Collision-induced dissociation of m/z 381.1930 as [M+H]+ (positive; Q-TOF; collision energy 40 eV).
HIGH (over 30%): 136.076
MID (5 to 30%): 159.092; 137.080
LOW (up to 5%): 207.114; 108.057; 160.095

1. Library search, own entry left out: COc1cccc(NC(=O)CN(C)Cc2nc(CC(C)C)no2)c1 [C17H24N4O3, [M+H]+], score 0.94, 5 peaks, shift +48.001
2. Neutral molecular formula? C21H24N4O3
3. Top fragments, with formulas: 207.114 C11H15N2O2+; 159.092 C10H11N2+; 136.076 C8H10NO+
4. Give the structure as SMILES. c1cc(CC)ccc1-c1noc(CN(C)CC(=O)Nc2cccc(OC)c2)n1
